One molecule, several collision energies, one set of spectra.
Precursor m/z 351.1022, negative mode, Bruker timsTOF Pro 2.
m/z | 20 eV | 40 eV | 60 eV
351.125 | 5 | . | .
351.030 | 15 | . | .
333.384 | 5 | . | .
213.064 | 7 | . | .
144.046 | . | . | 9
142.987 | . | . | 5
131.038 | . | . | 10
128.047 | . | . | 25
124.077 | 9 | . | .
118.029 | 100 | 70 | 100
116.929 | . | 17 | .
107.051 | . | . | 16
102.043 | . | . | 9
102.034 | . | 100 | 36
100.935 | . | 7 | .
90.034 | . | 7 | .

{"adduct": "[M+HCOO]-", "fragments": "118.029 C7H4NO-; 107.051 C7H7O-; 102.034 C7H4N-", "formula": "C15H18N2O3S", "smiles": "CC1CN(C(=O)COc2ccc(C#N)cc2)CC(C)S1=O"}
